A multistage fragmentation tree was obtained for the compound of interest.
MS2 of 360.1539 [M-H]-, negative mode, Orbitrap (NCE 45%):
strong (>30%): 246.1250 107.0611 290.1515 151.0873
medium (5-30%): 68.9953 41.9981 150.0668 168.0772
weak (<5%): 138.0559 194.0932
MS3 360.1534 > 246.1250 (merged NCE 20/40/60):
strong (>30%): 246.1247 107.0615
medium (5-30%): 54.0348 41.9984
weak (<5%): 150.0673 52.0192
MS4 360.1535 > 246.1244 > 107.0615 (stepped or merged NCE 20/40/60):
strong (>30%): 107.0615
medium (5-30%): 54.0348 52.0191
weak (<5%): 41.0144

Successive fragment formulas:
C16H21F3N3O3- -(C3H5F3O)-> C13H16N3O2- -(C7H9NO2)-> C6H7N2-
1. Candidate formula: C16H22F3N3O3
2. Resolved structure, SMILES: CC1Cc2c(C(=O)NC3CCC(O)(C(F)(F)F)CC3)n[nH]c2C(C)O1
